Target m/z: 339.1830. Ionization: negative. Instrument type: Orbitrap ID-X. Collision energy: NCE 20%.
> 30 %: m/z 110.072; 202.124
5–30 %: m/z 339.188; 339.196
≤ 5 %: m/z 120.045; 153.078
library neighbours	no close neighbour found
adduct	[M-H]-
formula	C19H24N4O2
precursor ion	C19H23N4O2-
fragments	202.124 C13H16NO-, 153.078 C6H9N4O-, 120.045 C7H6NO-, 110.072 C5H8N3-
smiles	Cc1cc(NC(=O)NC2CC3(CCCC3)Oc3ccccc32)n(C)n1
